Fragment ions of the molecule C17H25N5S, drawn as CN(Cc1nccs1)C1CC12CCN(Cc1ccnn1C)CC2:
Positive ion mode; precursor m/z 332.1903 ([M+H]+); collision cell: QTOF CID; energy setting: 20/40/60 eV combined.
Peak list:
mz,intensity
95.0610,100
110.0970,4
190.1343,5
202.1345,8
204.1501,31
206.1657,5
247.1923,10
332.1911,39
Collision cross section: 172.5
